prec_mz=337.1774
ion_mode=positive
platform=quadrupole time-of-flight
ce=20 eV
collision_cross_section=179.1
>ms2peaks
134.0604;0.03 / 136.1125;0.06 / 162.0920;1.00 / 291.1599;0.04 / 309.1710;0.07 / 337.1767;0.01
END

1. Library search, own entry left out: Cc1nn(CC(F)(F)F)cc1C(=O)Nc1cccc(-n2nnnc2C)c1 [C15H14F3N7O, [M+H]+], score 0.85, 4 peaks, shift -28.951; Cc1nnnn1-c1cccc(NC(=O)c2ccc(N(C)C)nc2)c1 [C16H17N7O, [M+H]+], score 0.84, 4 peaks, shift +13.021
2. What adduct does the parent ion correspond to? [M+H]+
3. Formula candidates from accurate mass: C10H22ClFN10 (-0.1 ppm), C18H20N6O (+0.8 ppm), C23H22F2 (+3.5 ppm); 42 CHNOPSFCl formulas within 10 ppm
4. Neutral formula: C18H20N6O
5. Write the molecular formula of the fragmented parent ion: C18H21N6O+
6. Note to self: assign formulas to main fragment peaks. 162.0920 C10H12NO+; 136.1125 C9H14N+; 134.0604 C8H8NO+
7. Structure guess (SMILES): CCN(C)c1ccc(C(=O)Nc2cc(-n3cnnn3)ccc2C)cc1
8. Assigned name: 4-[ethyl(methyl)amino]-N-[2-methyl-5-(1H-1,2,3,4-tetrazol-1-yl)phenyl]benzamide
